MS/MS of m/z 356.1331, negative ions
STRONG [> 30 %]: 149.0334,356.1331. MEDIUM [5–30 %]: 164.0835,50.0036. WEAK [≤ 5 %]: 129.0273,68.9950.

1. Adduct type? [M-H]-
2. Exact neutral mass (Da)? 357.1413
3. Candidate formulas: C20H23NO3S (+1.4 ppm), C15H18F3N5O2 (-2.5 ppm), C18H20FN5S (-5.5 ppm), C15H27ClF2NO2P (-9.0 ppm); 67 CHNOPSFCl formulas within 10 ppm
4. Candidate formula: C15H18F3N5O2
5. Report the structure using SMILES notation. N(C(=O)c1cc(C(F)(F)F)nn1C)C1CCC(Cc2nnc(C)o2)C1
6. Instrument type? Bruker timsTOF Pro 2
7. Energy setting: 20/40/60 eV combined
8. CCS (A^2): 194.3
